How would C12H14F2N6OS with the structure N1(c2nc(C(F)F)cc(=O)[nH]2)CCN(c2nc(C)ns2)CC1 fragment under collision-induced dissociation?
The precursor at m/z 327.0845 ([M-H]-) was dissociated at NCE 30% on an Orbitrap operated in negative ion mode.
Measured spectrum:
114.012 100 C3H4N3S-
140.028 8
186.048 36
212.063 16
327.084 42 C12H13F2N6OS-
